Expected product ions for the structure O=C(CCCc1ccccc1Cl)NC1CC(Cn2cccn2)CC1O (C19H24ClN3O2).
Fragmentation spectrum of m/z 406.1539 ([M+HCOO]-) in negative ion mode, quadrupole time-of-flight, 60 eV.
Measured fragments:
mz=65.0147; intensity=11; label=C3HN2- | mz=67.0310; intensity=28; label=C3H3N2- | mz=125.0166; intensity=100; label=C7H6Cl- | mz=143.0503; intensity=14; label=C10H7O- | mz=152.0737; intensity=6 | mz=206.0946; intensity=11 | mz=234.1236; intensity=10; label=C12H16N3O2-
